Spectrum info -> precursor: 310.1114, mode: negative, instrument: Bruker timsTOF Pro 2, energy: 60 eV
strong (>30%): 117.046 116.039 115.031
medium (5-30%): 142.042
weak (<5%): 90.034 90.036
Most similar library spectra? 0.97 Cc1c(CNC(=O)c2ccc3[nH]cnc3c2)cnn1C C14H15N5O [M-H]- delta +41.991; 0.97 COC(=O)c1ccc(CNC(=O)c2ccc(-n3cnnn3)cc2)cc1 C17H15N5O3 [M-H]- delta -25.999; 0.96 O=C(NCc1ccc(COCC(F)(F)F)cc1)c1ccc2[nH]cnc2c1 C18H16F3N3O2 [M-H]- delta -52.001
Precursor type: [M-H]-
Candidate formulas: C18H18ClN3 (-0.8 ppm), C16H14FN5O (+1.4 ppm), C11H14F5N5 (+5.6 ppm), C12H23Cl2N3O2 (+6.2 ppm), C10H18F5NO4 (+9.9 ppm); 37 CHNOPSFCl formulas within 10 ppm
Assigned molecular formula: C16H14FN5O
Best-matching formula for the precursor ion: C16H13FN5O-
Deduced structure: Cc1cc(CNC(=O)c2ccc(-n3cnnn3)cc2)ccc1F
Compound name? N-[(4-fluoro-3-methylphenyl)methyl]-4-(1H-1,2,3,4-tetrazol-1-yl)benzamide
